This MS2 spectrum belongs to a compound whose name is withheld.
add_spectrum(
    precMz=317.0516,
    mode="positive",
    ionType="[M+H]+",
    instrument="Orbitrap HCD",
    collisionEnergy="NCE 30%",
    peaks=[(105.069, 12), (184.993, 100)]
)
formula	C16H13ClN2OS
smiles	O=C(CCc1ccccc1)Nc1nc2ccc(Cl)cc2s1
